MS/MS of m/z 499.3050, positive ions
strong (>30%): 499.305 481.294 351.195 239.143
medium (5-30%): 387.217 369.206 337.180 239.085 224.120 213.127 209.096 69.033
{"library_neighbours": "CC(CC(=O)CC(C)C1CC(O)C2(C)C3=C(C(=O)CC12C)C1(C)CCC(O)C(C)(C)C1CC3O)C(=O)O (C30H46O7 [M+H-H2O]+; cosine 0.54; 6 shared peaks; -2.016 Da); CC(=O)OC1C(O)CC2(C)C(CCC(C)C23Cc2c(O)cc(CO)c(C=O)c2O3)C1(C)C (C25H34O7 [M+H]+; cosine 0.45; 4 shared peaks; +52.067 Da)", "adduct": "[M+H-H2O]+", "neutral_mass": "516.3087", "formula": "C30H44O7", "class": "Lipids and lipid-like molecules > Prenol lipids", "np_class": "Terpenoids; Triterpenoids", "name": "Ganoderic acid B", "smiles": "CC(CC(=O)CC(C)C1CC(=O)C2(C)C3=C(C(=O)CC12C)C1(C)CCC(O)C(C)(C)C1CC3O)C(=O)O", "reported_from": "Ganoderma lucidum, Ganoderma sinense", "instrument": "Orbitrap ID-X, MSn scans merged into one pseudo-MS2", "collision_energy": "merged NCE 20/30/40/60"}
